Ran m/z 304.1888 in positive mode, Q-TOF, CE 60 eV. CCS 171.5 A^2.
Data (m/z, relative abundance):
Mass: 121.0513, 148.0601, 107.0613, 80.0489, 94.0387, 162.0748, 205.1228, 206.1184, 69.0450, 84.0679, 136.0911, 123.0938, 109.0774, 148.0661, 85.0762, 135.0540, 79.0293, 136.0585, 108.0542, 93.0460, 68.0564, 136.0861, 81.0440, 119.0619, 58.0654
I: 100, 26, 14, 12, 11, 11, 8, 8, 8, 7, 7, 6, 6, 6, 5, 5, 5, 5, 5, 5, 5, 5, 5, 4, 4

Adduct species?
[M+H]+
What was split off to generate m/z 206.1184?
C6H10O
Formula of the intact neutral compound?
C14H21N7O
Index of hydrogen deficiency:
8
Structural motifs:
aniline nitrogen, urea, piperazine
Structural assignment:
C1CN(c2ccc3nncn3n2)CCN1C(=O)NC(C)(C)C
